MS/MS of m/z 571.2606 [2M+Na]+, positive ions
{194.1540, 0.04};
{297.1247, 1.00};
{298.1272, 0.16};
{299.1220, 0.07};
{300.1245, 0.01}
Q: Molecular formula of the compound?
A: C12H22N2O3S
Q: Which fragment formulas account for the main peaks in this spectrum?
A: 194.1540 C12H20NO+
Q: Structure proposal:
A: NS(=O)(=O)CC1CCCN1C(=O)C1CCCCC1
Q: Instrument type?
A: Bruker timsTOF Pro 2
Q: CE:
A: 40 eV
Q: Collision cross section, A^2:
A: 233.8
